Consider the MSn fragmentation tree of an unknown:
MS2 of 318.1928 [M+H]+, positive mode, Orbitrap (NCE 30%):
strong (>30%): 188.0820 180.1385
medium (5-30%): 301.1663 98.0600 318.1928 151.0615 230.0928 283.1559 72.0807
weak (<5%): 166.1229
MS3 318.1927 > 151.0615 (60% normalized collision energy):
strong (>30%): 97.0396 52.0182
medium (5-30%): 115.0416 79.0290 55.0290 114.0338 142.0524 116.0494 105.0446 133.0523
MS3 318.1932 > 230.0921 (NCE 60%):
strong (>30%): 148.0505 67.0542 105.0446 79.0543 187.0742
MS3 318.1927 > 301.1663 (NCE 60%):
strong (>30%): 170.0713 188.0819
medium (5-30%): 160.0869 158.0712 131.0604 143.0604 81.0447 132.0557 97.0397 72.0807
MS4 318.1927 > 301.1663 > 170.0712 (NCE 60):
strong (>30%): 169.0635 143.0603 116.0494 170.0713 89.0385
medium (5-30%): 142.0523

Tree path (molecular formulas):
C16H24N5O2+ -(C10H17NO)-> C6H7N4O+
C16H24N5O2+ -(C4H12N2)-> C12H12N3O2+
C16H24N5O2+ -(H3N)-> C16H21N4O2+ -(C6H13NO2)-> C10H8N3+
Based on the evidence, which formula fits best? C16H23N5O2. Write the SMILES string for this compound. NC(=O)c1nccnc1N1CCC(CC(=O)N2CCCC2)CC1.
